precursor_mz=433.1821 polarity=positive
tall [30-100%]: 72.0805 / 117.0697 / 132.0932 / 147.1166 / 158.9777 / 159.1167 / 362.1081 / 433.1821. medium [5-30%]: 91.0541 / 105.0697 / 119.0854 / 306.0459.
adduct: [M+H]+
neutral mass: 432.1751
formula: C22H29ClN4OS
fragments: 362.1081 C18H21ClN3OS+; 147.1166 C11H15+; 117.0697 C9H9+
smiles: CSc1ncc(Cl)c(C(=O)NCC(c2ccc(C(C)(C)C)cc2)N2CCCC2)n1
instrument: Orbitrap ID-X, MSn scans merged into one pseudo-MS2
collision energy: NCE 20/30/40/60 merged
